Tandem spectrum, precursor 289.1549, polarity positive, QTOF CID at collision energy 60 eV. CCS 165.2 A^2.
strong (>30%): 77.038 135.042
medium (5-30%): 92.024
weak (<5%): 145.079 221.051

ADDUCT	[M+H]+
FORMULA	C16H20N2O3
FRAGMENTS	77.038 C6H5+
DIAGNOSTIC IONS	77.038 = phenyl
NAME	1-cyclopropanecarbonyl-4-(2-methoxybenzoyl)piperazine
SMILES	COc1ccccc1C(=O)N1CCN(C(=O)C2CC2)CC1
